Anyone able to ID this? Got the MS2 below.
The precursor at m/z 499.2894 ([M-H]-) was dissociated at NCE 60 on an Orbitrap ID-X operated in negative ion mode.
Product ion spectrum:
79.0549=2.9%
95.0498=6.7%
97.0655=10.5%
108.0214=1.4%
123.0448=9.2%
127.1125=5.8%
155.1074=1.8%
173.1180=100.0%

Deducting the [M-H]- adduct from the precursor gives 499.2894 + 1.0073 = 500.2967 Da.
Searched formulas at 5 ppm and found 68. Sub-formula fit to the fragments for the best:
C23H36N10O3 -1.0 ppm, 100%
C30H44O4S +1.3 ppm, 100%
C26H44O9 -3.7 ppm, 100%
Parsimony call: C26H44O9 (-3.7 ppm, RDBE 5) beats C23H36N10O3, which covers the fragments equally but needs more heteroatom kinds.
Given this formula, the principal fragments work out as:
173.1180 C9H17O3-, loss of C17H26O6
127.1125 C8H15O-, loss of C18H28O8
123.0448 C7H7O2-, loss of C19H36O7
97.0655 C6H9O-, loss of C20H34O8
95.0498 C6H7O-, loss of C20H36O8
NP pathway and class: Polyketides > Linear polyketides > Open-chain polyketides
Family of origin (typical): Pseudomonadaceae
Our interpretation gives Mupirocin (C26H44O9): CC(=CC(=O)OCCCCCCCCC(=O)O)CC1OCC(CC2OC2C(C)C(C)O)C(O)C1O
